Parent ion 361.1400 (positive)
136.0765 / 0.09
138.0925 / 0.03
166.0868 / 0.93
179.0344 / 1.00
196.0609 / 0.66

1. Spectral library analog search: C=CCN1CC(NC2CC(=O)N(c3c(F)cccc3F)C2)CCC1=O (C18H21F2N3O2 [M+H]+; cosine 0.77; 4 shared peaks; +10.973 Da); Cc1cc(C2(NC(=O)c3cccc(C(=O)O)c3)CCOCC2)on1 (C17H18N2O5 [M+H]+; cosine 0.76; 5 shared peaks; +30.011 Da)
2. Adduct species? [M+H]+
3. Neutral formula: C18H20N2O6
4. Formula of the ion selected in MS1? C18H21N2O6+
5. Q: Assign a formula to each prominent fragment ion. 196.0609 C9H10NO4+; 179.0344 C9H7O4+; 166.0868 C9H12NO2+; 138.0925 C8H12NO+; 136.0765 C8H10NO+
6. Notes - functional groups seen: carboxylic acid; amide; benzene ring
7. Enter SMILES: Cc1cc(C2(NC(=O)c3ccc(OCC(=O)O)cc3)CCOCC2)on1
8. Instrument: Bruker timsTOF Pro 2
9. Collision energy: 20 eV
10. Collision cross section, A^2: 189.2
